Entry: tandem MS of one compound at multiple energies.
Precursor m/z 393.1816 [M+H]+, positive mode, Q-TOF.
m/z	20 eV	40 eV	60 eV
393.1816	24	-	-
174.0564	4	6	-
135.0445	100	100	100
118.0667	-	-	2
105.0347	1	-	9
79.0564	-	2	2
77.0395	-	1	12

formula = C23H24N2O4
smiles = O=C1CCc2cc(C(=O)N(Cc3ccc4c(c3)OCO4)C3CCCC3)ccc2N1
name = N-[(1,3-dioxaindan-5-yl)methyl]-N-cyclopentyl-2-oxo-1,2,3,4-tetrahydroquinoline-6-carboxamide
